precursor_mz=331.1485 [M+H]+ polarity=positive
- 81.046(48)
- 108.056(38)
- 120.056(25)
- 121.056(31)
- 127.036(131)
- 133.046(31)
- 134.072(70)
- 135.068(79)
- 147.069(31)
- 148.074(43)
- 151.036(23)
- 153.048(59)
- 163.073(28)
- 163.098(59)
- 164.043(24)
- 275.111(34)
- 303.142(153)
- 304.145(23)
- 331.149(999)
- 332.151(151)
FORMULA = C16H16F2N6
SMILES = Cn1nnc2c(N3CCCC(c4ccc(F)c(F)c4)C3)ncnc21
INSTRUMENT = Bruker timsTOF Pro 2
COLLISION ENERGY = stepped 20/40/60 eV
CCS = 173.9
